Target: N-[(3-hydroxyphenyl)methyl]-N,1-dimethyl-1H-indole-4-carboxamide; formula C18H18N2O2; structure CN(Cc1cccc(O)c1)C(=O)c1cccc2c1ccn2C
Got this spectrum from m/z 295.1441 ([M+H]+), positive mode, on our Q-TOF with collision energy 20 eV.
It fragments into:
-----
158.0607 100 (C10H8NO+)
295.1449 34 (C18H19N2O2+)
107.0497 25 (C7H7O+)
264.1027 9 (C17H14NO2+)
238.1232 6
-----
CCS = 170.3
